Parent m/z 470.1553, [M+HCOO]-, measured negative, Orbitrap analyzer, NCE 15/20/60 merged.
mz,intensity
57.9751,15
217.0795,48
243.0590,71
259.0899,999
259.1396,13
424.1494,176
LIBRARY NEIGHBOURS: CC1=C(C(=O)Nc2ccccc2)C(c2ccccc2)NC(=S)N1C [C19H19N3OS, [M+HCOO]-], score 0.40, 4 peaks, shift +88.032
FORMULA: C23H24FN3O2S
FRAGMENTS: 424.1494 C23H23FN3O2S-, 243.0590 C13H11N2OS-, 217.0795 C12H13N2S-
NEUTRAL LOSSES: CH2O2 (formic acid from the adduct) to 424.1494
SMILES: CCc1c(C#N)c(SCCC(=O)Nc2ccc(F)cc2)nc2c1C(=O)CC(C)(C)C2
